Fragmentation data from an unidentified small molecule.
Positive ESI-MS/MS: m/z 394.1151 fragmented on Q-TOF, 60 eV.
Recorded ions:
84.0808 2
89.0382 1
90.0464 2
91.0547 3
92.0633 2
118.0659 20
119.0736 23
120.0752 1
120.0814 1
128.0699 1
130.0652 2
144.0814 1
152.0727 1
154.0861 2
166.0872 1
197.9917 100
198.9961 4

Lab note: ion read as [M+H]+, so M = 394.1151 - 1.0073 = 393.1078 Da.
Allowing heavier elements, C18H24BrN3O2 fits at +6.7 ppm (RDBE 8).
Here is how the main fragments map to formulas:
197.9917 C8H9BrN+, loss of C10H16N2O2
119.0736 C8H9N+, loss of C10H16BrN2O2
118.0659 C8H8N+, loss of C10H17BrN2O2
Output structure CNCC1CCN(C(=O)C2CC(=O)N(c3ccc(Br)c(C)c3)C2)C1, formula C18H24BrN3O2.
